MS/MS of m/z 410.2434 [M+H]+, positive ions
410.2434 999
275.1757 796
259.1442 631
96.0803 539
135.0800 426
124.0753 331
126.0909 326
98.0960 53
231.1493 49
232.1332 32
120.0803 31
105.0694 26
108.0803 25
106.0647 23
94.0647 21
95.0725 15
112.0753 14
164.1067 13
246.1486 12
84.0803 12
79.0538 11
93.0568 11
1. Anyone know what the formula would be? C24H31N3O3
2. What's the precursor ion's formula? C24H32N3O3+
3. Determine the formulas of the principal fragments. 275.1757 C16H23N2O2+, 259.1442 C15H19N2O2+, 231.1493 C14H19N2O+, 135.0800 C9H11O+, 126.0909 C7H12NO+, 124.0753 C7H10NO+, 98.0960 C6H12N+, 96.0803 C6H10N+
4. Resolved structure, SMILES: COc1ccc(CCNC(=O)C2CCN(CC(=O)Nc3ccc(C)cc3)CC2)cc1
5. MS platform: Orbitrap ID-X
6. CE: NCE 20/30/60 merged
